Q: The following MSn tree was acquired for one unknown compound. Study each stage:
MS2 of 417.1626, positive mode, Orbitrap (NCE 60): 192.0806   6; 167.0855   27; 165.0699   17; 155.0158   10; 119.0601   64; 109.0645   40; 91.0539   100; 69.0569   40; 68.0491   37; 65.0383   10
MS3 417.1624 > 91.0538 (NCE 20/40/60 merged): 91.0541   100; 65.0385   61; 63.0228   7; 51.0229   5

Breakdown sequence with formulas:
C25H25N2O2S+ -(C18H18N2O2S)-> C7H7+
adduct	[M+H]+
formula	C25H24N2O2S
smiles	Cc1ccc(S(=O)(=O)N2CCC(C(C#N)(c3ccccc3)c3ccccc3)C2)cc1
